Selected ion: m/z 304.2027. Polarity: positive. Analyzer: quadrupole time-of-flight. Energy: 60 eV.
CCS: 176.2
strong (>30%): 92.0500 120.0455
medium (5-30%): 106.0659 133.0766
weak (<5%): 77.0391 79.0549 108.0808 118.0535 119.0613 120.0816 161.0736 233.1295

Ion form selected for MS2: [M+H]+
Neutral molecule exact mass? 303.1947
State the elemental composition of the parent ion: C17H26N3O2+
Annotated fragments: 120.0455 C7H6NO+; 106.0659 C7H8N+; 92.0500 C6H6N+
Predicted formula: C17H25N3O2
Index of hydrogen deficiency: 7
Deduced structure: COC1CC(CN2CCCC2)N(C(=O)c2cncc(C)c2)C1
Best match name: 3-[(2S,4S)-4-methoxy-2-[(pyrrolidin-1-yl)methyl]pyrrolidine-1-carbonyl]-5-methylpyridine
